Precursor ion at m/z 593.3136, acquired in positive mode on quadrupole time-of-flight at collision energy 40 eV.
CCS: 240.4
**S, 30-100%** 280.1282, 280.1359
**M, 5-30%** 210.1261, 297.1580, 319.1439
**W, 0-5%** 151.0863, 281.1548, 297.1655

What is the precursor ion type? [2M+H]+. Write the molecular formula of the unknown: C18H20N2O2. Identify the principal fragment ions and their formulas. 297.1580 C18H21N2O2+, 280.1359 C18H18NO2+, 210.1261 C15H16N+, 151.0863 C8H11N2O+. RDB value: 10. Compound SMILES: Cc1ccc(NC(=O)CCCc2ccccc2)cc1C(N)=O.
